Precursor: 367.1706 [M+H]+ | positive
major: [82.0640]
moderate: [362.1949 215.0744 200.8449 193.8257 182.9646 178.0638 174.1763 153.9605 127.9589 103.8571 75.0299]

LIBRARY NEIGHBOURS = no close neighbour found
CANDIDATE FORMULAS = C15H25ClF2N4O2 (-0.2 ppm), C18H26N2O4S (+5.4 ppm), C10H25F3N6O3S (-7.6 ppm), C15H24F2N2O6 (+8.4 ppm); 72 CHNOPSFCl formulas within 10 ppm
FORMULA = C18H26N2O4S
PRECURSOR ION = C18H27N2O4S+
GROUPS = amide, sulfonamide, benzene ring, piperazine
SMILES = CC(=O)N1CCN(S(=O)(=O)c2cccc3c2OC(C)(C)C3)C(C)(C)C1
INSTRUMENT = Bruker timsTOF Pro 2
COLLISION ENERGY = 60 eV
CCS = 207.4
